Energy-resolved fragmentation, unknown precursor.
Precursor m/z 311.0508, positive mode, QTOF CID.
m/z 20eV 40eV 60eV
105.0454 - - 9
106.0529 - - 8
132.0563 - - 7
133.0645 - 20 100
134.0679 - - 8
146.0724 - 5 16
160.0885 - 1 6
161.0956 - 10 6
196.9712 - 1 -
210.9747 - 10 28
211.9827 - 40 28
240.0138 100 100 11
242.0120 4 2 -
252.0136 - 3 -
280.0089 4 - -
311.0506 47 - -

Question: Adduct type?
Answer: [M+H]+
Question: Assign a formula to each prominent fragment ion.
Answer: 240.0138 C9H11BrN3+, 211.9827 C7H7BrN3+
Question: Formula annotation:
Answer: C12H15BrN4O
Question: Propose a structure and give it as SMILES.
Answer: CCn1c(NC(=O)CNC)nc2ccc(Br)cc21
